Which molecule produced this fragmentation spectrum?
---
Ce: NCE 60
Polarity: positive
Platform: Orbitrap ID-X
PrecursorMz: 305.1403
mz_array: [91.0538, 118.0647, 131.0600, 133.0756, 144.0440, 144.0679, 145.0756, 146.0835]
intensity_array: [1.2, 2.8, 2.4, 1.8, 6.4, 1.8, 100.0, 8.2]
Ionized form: [M+H]+
Suggest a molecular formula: C18H16N4O
Give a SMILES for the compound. Cn1cnc2cc(CNC(=O)c3ccc4cc[nH]c4c3)ccc21
Common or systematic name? N-[(1-METHYL-1H-1,3-BENZODIAZOL-5-YL)METHYL]-1H-INDOLE-6-CARBOXAMIDE
